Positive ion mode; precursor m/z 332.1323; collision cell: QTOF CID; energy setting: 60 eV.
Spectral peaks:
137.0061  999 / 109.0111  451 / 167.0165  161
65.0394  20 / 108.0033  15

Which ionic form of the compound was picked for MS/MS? [M+H]+. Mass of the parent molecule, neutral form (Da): 331.1242. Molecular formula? C18H21NO3S. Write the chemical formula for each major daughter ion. 167.0165 C8H7O2S+; 137.0061 C7H5OS+; 109.0111 C6H5S+. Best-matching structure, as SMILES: Cc1cccc(OC(C)CNC(=O)c2cc3c(s2)CCOC3)c1.
